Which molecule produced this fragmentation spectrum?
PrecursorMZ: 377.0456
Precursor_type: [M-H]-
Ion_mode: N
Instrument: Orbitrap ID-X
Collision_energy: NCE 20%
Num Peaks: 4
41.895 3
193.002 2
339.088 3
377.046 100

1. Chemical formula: C17H18N2O2S3
2. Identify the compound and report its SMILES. Cc1cc(C)cc(NS(=O)(=O)c2cc(-c3nc(C)cs3)sc2C)c1
